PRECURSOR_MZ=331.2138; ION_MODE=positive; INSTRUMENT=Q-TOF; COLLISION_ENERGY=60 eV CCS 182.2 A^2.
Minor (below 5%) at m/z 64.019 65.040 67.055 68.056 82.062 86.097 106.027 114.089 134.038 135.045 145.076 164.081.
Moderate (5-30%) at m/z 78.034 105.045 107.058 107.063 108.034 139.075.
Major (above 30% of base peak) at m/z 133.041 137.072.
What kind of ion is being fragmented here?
[M+H]+
Which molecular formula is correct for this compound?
C18H26N4O2
Annotated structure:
COC1CCN(C2CCCC2N(C)C(=O)c2ccc(C#N)n2C)C1
